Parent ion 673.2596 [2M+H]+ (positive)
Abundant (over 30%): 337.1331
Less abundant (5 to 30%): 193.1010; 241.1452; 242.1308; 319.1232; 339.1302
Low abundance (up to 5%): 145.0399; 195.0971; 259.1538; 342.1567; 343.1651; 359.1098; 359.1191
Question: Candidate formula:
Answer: C15H20N4O3S
Question: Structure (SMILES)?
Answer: CS(=O)(=O)NCC1CCCCN1C(=O)c1n[nH]c2ccccc12
Question: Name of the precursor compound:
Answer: N-{[1-(1H-indazole-3-carbonyl)piperidin-2-yl]methyl}methanesulfonamide
Question: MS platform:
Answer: Bruker timsTOF Pro 2
Question: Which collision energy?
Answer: 40 eV
Question: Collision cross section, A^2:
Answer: 237.3
